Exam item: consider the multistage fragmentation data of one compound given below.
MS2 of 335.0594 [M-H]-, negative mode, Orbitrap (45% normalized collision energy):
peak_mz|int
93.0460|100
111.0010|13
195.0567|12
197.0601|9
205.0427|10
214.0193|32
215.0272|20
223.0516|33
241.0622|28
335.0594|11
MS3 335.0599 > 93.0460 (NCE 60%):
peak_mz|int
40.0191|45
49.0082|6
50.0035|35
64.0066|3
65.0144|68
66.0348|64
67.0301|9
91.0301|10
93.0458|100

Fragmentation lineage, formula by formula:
C19H12ClN2O2- -(C14H7ClO2)-> C5H5N2-
Formula: C19H13ClN2O2
Name: 2-(4-chlorobenzoyl)-N-(pyridin-4-yl)benzamide
Smiles: O=C(Nc1ccncc1)c1ccccc1C(=O)c1ccc(Cl)cc1
